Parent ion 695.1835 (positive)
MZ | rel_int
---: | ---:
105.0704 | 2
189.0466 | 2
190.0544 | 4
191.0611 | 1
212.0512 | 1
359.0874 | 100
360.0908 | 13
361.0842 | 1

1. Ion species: [2M+Na]+
2. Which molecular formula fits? C16H20N2O2S2
3. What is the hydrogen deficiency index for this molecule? 8
4. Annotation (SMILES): s1ccnc1C1CCCCN1S(=O)(=O)Cc1ccccc1C
5. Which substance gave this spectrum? 1-[(2-methylphenyl)methanesulfonyl]-2-(1,3-thiazol-2-yl)piperidine
6. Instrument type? Bruker timsTOF Pro 2
7. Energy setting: stepped 20/40/60 eV
8. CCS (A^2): 250.3
